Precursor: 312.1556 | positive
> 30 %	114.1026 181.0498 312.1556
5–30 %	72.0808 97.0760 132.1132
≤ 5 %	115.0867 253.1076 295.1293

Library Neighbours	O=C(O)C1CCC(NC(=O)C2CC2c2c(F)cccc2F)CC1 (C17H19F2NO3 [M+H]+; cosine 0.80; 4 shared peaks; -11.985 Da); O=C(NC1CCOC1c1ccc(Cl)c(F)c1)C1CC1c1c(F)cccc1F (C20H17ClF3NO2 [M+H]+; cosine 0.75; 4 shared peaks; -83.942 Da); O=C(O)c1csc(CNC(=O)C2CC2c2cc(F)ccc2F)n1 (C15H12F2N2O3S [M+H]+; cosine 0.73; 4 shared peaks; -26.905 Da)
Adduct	[M+H]+
Formula	C14H21N3O5
Class	Benzenoids > Benzene and substituted derivatives > Benzoic acids and derivatives
Smiles	COc1cc(C(=O)OCCCCN=C(N)N)cc(OC)c1O
Name	Leonurine
Instrument	Orbitrap ID-X
Collision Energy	20% (normalized)
